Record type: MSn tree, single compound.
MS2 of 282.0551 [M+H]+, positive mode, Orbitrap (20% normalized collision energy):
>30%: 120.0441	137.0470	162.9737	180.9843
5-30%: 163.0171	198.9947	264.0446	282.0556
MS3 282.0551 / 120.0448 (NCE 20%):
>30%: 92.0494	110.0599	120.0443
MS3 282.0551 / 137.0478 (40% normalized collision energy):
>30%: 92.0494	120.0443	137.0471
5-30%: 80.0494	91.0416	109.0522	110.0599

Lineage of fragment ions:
C11H12N3O4S+, minus C4H6N2O3S gives C7H6NO+
C11H12N3O4S+, minus C4H5N2O2S gives C7H7NO2+
FORMULA: C11H11N3O4S
SMILES: c1(NS(=O)(=O)c2ccn(C)n2)cccc(C(=O)O)c1
